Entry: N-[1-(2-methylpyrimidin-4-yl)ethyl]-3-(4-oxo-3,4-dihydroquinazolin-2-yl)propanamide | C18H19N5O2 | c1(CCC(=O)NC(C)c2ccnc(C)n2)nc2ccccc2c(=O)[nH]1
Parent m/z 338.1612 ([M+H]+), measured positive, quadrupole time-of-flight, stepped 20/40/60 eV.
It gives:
  77.0390   3 = C6H5+
  92.0497   5 = C6H6N+
  95.0608   3 = C5H7N2+
  120.0444   5
  121.0762   15 = C7H9N2+
  130.0654   8
  132.0451   9
  138.1029   45 = C7H12N3+
  155.0606   6 = C10H7N2+
  173.0716   80 = C10H9N2O+
  201.0666   100 = C11H9N2O2+
  320.1502   2 = C18H18N5O+
  338.1618   9 = C18H20N5O2+
